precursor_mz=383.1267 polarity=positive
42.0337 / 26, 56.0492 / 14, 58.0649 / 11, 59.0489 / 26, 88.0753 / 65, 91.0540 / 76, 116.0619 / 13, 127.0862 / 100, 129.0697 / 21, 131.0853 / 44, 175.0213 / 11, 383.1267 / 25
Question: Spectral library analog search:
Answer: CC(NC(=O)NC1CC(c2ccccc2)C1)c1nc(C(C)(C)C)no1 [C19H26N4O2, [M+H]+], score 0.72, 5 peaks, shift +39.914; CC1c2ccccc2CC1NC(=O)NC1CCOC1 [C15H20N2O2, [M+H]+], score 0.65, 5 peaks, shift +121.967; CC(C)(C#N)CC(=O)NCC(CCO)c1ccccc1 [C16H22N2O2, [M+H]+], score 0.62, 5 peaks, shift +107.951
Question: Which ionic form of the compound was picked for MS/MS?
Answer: [M+H]+
Question: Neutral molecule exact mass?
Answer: 382.1199
Question: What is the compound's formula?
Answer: C17H22N2O6S
Question: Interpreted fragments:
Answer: 127.0862 C6H11N2O+; 91.0540 C7H7+; 88.0753 C4H10NO+
Question: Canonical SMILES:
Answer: COCCN1CN(S(=O)(=O)c2cc(C(=O)O)cc3c2CCCC3)CC1=O
Question: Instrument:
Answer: Orbitrap ID-X
Question: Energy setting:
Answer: NCE 20/30/60 merged
